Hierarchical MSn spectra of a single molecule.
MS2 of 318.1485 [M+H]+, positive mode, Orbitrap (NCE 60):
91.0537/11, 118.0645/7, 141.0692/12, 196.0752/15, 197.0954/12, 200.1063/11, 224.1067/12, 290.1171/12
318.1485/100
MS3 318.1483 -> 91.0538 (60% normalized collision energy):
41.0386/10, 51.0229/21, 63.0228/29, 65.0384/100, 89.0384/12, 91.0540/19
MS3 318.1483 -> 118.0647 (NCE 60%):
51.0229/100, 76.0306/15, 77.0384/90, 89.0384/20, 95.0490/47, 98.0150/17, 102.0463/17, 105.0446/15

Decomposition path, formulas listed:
C21H20NO2+ -(C13H12O2)-> C8H8N+
FORMULA: C21H19NO2
SMILES: Oc1c2c(n(-c3ccccc3)c(=O)c1-c1ccccc1)CCCC2
